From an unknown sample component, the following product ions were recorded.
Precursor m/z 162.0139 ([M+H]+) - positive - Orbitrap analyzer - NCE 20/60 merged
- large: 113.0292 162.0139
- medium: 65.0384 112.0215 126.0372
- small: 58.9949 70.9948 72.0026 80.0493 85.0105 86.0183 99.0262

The [M+H]+ assignment implies a neutral mass of 162.0139 - 1.0073 = 161.0066 Da.
5 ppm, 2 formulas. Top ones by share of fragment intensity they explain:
C6H8ClNS +0.2 ppm, 100%
C4H4FN3OS +4.4 ppm, 14%
Evidence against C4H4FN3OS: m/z 113.0292 is matched only by C5H7NS+ from C6H8ClNS.
On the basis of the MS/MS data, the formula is C6H8ClNS (+0.2 ppm; 3 rings and double bonds).
Product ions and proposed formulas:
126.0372 C6H8NS+, loss of hydrogen chloride (ClH)
113.0292 C5H7NS+, loss of CH2Cl
112.0215 C5H6NS+, loss of CH3Cl
For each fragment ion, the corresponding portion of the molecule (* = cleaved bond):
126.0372 *CCc1scnc1C
113.0292 *Cc1scnc1C
112.0215 *Cc1scnc1C
The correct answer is Clomethiazole, C6H8ClNS, SMILES Cc1ncsc1CCCl.
